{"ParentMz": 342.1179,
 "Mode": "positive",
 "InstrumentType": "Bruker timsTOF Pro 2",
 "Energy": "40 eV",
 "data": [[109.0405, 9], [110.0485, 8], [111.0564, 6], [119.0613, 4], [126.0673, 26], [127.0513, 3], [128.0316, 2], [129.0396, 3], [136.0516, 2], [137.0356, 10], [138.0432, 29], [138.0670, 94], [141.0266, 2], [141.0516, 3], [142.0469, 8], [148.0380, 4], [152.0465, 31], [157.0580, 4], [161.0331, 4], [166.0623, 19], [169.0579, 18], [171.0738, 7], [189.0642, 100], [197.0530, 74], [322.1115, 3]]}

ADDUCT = [M+H]+
CANDIDATE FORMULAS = C14H14F3N5O2 (+1.9 ppm), C10H21FN5O3PS (+5.7 ppm), C11H18F3N5O2S (-7.9 ppm), C11H23N3O5S2 (+7.9 ppm), C8H19ClF3N5O4 (+8.4 ppm); 67 CHNOPSFCl formulas within 10 ppm
FORMULA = C14H14F3N5O2
FRAGMENTS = 189.0642 C8H8F3N2+; 166.0623 C7H8N3O2+; 161.0331 C6H4F3N2+; 152.0465 C6H6N3O2+; 137.0356 C6H5N2O2+
SMILES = Cn1nc(NC(=O)Cn2nc(C(F)(F)F)c3c2CCC3)ccc1=O
